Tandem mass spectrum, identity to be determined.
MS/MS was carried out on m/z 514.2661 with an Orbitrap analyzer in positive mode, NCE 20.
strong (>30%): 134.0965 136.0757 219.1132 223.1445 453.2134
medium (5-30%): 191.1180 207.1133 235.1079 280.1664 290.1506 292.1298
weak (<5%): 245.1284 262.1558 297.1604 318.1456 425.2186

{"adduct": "[M+H]+", "formula": "C26H35N5O6", "smiles": "c1ccccc1CC(C(=O)NCCO)N(C)C(=O)CNC(=O)C(C)NC(=O)C(N)Cc1ccc(O)cc1", "name": "DAMGO"}
